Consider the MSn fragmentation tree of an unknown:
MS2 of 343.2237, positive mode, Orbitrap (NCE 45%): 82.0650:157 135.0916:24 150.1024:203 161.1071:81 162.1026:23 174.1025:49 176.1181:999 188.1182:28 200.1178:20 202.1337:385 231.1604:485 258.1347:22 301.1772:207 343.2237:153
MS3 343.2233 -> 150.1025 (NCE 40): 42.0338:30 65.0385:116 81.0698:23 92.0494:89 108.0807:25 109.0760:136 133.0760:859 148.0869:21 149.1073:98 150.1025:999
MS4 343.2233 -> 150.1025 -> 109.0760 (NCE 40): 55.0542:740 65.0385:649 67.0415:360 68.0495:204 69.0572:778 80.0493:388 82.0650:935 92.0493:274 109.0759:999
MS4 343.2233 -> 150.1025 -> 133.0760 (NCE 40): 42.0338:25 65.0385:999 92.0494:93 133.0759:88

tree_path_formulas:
C18H27N6O+ -(C10H15N3O)-> C8H12N3+ -(C2H3N)-> C6H9N2+
C18H27N6O+ -(C10H15N3O)-> C8H12N3+ -(H3N)-> C8H9N2+
Question: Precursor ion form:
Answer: [M+H]+
Question: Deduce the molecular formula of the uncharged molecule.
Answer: C18H26N6O
Question: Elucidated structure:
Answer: Cc1nc2c(c(N3CCN(Cc4nc(C(C)C)no4)CC3)n1)CCC2
Question: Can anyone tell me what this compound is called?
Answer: 1-{2-methyl-5H,6H,7H-cyclopenta[d]pyrimidin-4-yl}-4-{[3-(propan-2-yl)-1,2,4-oxadiazol-5-yl]methyl}piperazine
